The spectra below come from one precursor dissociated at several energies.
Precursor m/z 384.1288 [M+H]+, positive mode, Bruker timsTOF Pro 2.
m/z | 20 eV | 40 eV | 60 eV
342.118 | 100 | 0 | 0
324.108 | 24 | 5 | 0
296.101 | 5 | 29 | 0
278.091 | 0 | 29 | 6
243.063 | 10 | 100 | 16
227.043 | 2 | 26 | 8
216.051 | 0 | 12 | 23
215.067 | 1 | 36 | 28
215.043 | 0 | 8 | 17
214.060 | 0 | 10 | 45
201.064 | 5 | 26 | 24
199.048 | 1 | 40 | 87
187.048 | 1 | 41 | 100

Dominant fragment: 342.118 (C14H15F3N5O2+) at low energy, 187.048 (C8H6F3N2+) at high energy.
1. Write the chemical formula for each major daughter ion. 342.118 C14H15F3N5O2+, 324.108 C14H13F3N5O+, 227.043 C10H6F3N2O+, 215.043 C9H6F3N2O+, 201.064 C9H8F3N2+, 199.048 C9H6F3N2+, 187.048 C8H6F3N2+
2. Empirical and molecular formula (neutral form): C16H16F3N5O3
3. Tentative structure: CC(=O)Nc1ccc(C(F)(F)F)cc1NC(=O)c1cn(C2CCOC2)nn1
